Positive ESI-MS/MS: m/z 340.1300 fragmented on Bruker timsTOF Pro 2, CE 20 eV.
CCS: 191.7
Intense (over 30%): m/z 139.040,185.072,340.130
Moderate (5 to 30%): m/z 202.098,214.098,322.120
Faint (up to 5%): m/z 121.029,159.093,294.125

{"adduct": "[M+H]+", "formula": "C18H17N3O4", "groups": "carboxylic acid, amide, benzene ring, furan, pyrazole", "smiles": "Cc1oc(CNC(=O)c2cnn(-c3ccccc3)c2C)cc1C(=O)O"}
